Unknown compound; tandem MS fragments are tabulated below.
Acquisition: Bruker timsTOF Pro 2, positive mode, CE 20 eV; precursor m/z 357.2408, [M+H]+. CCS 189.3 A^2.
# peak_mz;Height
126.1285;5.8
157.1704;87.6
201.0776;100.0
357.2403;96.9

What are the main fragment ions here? 201.0776 C10H9N4O+; 157.1704 C9H21N2+; 126.1285 C8H16N+
m/z 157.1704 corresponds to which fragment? C9H21N2+
Which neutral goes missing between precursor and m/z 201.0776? C9H20N2
From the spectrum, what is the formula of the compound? C19H28N6O
2D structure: Cc1ccnc(-n2nccc2NC(=O)N(C)CCC2CCCCN2C)c1
